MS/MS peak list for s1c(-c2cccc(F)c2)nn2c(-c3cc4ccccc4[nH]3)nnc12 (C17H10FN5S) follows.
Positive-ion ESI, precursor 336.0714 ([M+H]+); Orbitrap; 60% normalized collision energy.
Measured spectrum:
Strong: 143.060 | Medium: 116.049 [C8H6N+]	142.052	139.001
